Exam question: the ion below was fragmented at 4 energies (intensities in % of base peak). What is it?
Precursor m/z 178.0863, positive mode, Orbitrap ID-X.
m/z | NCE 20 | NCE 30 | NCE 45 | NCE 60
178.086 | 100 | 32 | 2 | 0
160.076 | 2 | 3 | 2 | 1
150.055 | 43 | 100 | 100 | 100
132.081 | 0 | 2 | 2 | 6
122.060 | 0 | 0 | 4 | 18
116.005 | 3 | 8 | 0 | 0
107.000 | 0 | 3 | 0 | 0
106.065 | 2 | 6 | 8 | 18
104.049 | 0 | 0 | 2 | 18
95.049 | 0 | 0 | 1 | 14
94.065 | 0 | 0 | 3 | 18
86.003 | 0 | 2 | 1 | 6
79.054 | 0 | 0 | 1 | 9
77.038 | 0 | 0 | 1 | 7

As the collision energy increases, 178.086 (C10H12NO2+) gives way to 150.055 (C8H8NO2+) as the dominant ion.
{"adduct": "[M+H]+", "fragments": "150.055 C8H8NO2+; 122.060 C7H8NO+; 106.065 C7H8N+; 104.049 C7H6N+; 95.049 C6H7O+; 94.065 C6H8N+", "formula": "C10H11NO2", "smiles": "O=C(O)c1ccc2c(c1)CCCN2"}
